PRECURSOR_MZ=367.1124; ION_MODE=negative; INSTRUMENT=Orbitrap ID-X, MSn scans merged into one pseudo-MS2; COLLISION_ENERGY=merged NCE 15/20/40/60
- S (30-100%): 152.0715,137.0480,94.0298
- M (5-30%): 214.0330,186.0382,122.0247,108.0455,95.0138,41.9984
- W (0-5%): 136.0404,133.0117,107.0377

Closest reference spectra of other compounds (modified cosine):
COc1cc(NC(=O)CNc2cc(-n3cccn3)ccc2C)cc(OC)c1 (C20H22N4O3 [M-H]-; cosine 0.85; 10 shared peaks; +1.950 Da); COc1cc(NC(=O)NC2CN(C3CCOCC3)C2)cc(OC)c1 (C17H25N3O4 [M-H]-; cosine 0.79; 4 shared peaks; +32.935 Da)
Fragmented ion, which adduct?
[M-H]-
Best-fit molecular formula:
C20H20N2O3S
Write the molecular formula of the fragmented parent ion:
C20H19N2O3S-
Exercise: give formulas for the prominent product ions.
214.0330 C12H8NOS-; 186.0382 C11H8NS-; 152.0715 C8H10NO2-; 137.0480 C7H7NO2-; 136.0404 C7H6NO2-; 108.0455 C6H6NO-; 107.0377 C6H5NO-; 41.9984 CNO-
Are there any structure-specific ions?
41.9984 = cyanate
Can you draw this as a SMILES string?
COc1cc(NC(=O)NCc2ccccc2-c2ccsc2)cc(OC)c1
